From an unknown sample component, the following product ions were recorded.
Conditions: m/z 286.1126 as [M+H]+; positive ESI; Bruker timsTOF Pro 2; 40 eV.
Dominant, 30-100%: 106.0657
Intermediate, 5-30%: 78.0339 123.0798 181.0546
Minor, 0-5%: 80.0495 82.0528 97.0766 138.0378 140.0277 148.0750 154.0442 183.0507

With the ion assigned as [M+H]+, the free molecule has mass 286.1126 - 1.0073 = 285.1053.
Taking C14H15N5S from the 27 candidates at 10 ppm (+1.8 ppm error, RDBE 10).
How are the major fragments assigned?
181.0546 C7H9N4S+, loss of C7H7N
148.0750 C7H8N4+, loss of C7H8NS
106.0657 C7H8N+, loss of C7H8N4S
78.0339 C5H4N+, loss of C9H12N4S
Fragment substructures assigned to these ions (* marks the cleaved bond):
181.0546 *Sc1nnc2cc(C)nc(C)n12
148.0750 *c1nnc2cc(C)nc(C)n12
106.0657 *CCc1ccccn1
78.0339 *c1ccccn1
Final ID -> c1cccnc1CCSc1nnc2cc(C)nc(C)n12 | C14H15N5S
